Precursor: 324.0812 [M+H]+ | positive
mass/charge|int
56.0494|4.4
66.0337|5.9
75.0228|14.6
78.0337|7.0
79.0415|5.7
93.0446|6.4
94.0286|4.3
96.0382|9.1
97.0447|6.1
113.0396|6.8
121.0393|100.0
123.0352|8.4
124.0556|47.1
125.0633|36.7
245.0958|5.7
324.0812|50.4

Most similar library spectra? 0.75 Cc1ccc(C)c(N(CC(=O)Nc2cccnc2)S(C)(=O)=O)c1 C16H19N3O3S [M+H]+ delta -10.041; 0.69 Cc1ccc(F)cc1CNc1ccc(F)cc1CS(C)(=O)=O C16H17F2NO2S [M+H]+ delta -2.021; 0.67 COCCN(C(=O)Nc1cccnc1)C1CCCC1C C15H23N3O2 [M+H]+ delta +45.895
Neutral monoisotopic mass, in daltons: 323.0740
Formula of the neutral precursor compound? C14H14FN3O3S
What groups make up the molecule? amide, aniline nitrogen, sulfonamide, benzene ring, pyridine, aryl fluoride
Please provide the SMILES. CS(=O)(=O)N(CC(=O)Nc1cccnc1)c1cccc(F)c1
MS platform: Orbitrap ID-X, MSn scans merged into one pseudo-MS2
Collision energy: stepped or merged NCE 20/30/40/60
